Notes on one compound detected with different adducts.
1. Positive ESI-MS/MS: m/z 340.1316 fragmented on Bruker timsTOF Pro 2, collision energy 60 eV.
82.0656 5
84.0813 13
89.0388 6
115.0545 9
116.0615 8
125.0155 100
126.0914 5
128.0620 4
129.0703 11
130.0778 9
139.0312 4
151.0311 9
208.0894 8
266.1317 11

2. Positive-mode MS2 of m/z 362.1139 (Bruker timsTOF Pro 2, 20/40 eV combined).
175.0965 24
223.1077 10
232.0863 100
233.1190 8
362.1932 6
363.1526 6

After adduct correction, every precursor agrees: 339.1243 from 340.1316 as [M+H]+; 339.1247 from 362.1139 as [M+Na]+.
Formula	C17H22ClNO4
Fragments	from the [M+H]+ precursor, 266.1317 C15H21ClNO+; 151.0311 C9H8Cl+; 129.0703 C10H9+; 125.0155 C7H6Cl+; 84.0813 C5H10N+
Smiles	COC(C)(C(=O)O)C(=O)N1CCC(Cc2ccccc2Cl)CC1
Name	3-{4-[(2-chlorophenyl)methyl]piperidin-1-yl}-2-methoxy-2-methyl-3-oxopropanoic acid
